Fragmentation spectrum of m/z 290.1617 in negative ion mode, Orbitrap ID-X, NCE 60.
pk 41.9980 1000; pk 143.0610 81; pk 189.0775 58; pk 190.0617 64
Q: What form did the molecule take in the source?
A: [M-H]-
Q: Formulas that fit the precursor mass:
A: C14H29NOS2 (-0.3 ppm), C14H21N5O2 (-1.9 ppm), C9H21F4N5O (+2.6 ppm), C13H25NO6 (+2.7 ppm); 5 CHNOPSFCl formulas within 5 ppm
Q: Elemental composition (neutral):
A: C14H21N5O2
Q: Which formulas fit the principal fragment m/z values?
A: 190.0617 C9H8N3O2-, 189.0775 C9H9N4O-, 41.9980 CNO-
Q: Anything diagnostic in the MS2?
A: 41.9980 = cyanate
Q: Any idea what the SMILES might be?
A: CN(C)C(=O)c1cc(NC(=O)N2CC(N(C)C)C2)ccn1
